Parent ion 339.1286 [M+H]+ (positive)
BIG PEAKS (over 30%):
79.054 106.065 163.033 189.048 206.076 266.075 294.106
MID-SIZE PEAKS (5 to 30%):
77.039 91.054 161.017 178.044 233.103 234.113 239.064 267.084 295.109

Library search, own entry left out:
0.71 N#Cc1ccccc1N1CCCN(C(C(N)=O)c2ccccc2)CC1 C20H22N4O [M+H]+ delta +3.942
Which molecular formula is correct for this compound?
C18H18N4OS
Can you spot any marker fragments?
91.054 = benzyl/tropylium, 77.039 = phenyl
Candidate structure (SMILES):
NC(=O)C(Nc1ncnc2sc3c(c12)CCCC3)c1ccccc1
MS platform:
Bruker timsTOF Pro 2
CE:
60 eV
Collision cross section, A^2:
180.3
